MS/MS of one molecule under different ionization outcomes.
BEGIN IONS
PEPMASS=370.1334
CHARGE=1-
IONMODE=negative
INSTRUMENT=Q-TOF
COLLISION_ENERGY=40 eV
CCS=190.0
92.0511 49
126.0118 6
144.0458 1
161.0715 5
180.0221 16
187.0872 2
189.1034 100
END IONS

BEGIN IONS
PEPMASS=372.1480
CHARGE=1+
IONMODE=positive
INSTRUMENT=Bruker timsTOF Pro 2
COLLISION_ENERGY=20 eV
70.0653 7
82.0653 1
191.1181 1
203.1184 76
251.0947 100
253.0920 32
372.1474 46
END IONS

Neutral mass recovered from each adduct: 371.1407 from 370.1334 as [M-H]-, 371.1407 from 372.1480 as [M+H]+.
- Molecular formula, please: C20H22ClN3O2
- Propose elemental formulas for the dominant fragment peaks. from the [M-H]- precursor, 189.1034 C11H13N2O-, 180.0221 C9H7ClNO-, 161.0715 C9H9N2O-, 126.0118 C6H5ClN-, 92.0511 C6H6N-
- Molecular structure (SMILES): O=C(CCN1CCCC1C(=O)Nc1ccccc1)Nc1cccc(Cl)c1
